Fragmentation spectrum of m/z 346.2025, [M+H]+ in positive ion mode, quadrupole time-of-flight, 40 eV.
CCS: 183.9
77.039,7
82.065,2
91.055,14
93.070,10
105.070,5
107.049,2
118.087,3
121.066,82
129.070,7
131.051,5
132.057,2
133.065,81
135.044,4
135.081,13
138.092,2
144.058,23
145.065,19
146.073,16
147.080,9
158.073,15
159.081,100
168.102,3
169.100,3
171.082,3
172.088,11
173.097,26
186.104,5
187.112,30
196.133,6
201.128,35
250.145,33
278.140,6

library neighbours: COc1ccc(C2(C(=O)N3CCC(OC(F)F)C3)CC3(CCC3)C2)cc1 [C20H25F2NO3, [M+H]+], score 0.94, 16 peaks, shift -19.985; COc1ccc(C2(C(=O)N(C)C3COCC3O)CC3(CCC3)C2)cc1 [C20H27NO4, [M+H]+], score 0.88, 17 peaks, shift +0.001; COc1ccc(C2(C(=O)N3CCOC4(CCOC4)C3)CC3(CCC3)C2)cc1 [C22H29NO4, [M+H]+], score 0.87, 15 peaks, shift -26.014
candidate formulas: C10H28FN7O3S (-1.8 ppm), C20H27NO4 (+3.5 ppm), C18H24FN5O (-3.7 ppm), C14H28N5O3P (+6.5 ppm), C15H25F2N5O2 (-7.0 ppm); 27 CHNOPSFCl formulas within 10 ppm
formula: C20H27NO4
precursor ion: C20H28NO4+
rdbe: 8
groups: amide, alcohol, methoxy, benzene ring, pyrrolidine
smiles: OCC1CN(C(=O)C2(c3ccc(OC)cc3)CC3(CCC3)C2)CC1O
